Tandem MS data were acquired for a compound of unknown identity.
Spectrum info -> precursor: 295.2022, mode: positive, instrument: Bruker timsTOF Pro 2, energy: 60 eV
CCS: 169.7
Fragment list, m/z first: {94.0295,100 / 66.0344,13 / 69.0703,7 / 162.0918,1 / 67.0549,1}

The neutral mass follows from [M+H]+ as 295.2022 - 1.0073 = 294.1949 Da.
10 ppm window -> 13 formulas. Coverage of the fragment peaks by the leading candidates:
C13H27FN2O4 -1.9 ppm, 98%
C16H26N2O3 +2.0 ppm, 100%
C9H23FN8O2 +7.2 ppm, 100%
Fragment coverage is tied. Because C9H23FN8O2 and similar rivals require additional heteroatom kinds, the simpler C16H26N2O3 is chosen (+2.0 ppm; RDBE 5).
Observed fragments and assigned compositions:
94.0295 C5H4NO+, loss of C11H23NO2
69.0703 C5H9+, loss of C11H18N2O3
66.0344 C4H4N+, loss of C12H23NO3
Annotation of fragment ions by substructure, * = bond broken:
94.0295 *C(=O)c1cccn1*
69.0703 *C1CCCC1
66.0344 *c1cccn1*
Structure: CN(CC(C)(CO)CO)C(=O)c1cccn1C1CCCC1 (C16H26N2O3).
